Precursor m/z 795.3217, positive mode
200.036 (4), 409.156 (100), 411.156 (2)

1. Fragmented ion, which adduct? [2M+Na]+
2. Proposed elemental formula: C21H26N2O3S
3. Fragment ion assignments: 200.036 C6H11NNaO3S+
4. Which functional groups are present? sulfone, urea, benzene ring
5. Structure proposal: CC(C)S(=O)(=O)CCNC(=O)N1Cc2ccccc2C(c2ccccc2)C1
6. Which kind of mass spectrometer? Bruker timsTOF Pro 2
7. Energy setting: stepped 20/40/60 eV
8. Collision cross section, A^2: 267.9
